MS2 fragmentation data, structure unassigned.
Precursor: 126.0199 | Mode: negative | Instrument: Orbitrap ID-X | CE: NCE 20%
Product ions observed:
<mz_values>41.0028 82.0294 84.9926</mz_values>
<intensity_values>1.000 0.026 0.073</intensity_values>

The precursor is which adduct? [M-H]-
State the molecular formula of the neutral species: C5H5NO3
Structure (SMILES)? Cc1nocc1C(=O)O
